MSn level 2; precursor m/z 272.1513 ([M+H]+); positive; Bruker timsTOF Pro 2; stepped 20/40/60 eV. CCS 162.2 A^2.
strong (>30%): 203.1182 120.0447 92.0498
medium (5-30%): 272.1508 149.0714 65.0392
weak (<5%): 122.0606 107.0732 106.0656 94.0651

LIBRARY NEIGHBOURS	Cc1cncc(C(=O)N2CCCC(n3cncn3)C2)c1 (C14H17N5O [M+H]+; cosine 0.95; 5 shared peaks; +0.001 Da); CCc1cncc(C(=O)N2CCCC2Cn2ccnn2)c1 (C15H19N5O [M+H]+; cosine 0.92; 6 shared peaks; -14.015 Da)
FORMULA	C14H17N5O
FRAGMENTS	203.1182 C12H15N2O+; 120.0447 C7H6NO+; 92.0498 C6H6N+
SMILES	C1(n2ccnn2)CCCN(C(=O)c2cncc(C)c2)C1
